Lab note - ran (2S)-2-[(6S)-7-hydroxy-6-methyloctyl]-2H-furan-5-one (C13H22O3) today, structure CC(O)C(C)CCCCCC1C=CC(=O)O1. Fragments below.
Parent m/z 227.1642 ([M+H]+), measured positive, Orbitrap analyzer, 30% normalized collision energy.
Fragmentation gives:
strong | 55.0540 [C4H7+] / 69.0696 [C5H9+] / 81.0696 [C6H9+] / 83.0852 [C6H11+] / 93.0695 [C7H9+] / 95.0853 [C7H11+] / 107.0852 [C8H11+] / 123.1166 [C9H15+]
